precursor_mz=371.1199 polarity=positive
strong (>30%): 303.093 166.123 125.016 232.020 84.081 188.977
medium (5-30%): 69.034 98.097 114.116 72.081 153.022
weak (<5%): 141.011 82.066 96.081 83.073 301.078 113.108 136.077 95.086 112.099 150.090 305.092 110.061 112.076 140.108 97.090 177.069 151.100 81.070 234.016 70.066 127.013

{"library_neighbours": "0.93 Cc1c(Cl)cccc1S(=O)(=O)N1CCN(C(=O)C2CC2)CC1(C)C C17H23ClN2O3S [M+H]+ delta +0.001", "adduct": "[M+H]+", "candidate_formulas": "C17H23ClN2O3S (+2.2 ppm), C12H17F3N4O6 (+7.0 ppm), C22H23ClOS (-8.6 ppm); 123 CHNOPSFCl formulas within 10 ppm", "formula": "C17H23ClN2O3S", "fragments": "303.093 C13H20ClN2O2S+; 232.020 C9H11ClNO2S+; 166.123 C10H16NO+; 125.016 C7H6Cl+; 84.081 C5H10N+", "groups": "amide; sulfonamide; benzene ring; piperazine; aryl chloride", "smiles": "C1CC1C(=O)N1CCN(S(=O)(=O)c2c(C)cccc2Cl)C(C)(C)C1", "instrument": "Bruker timsTOF Pro 2", "collision_energy": "40 eV", "ccs": "179.4"}
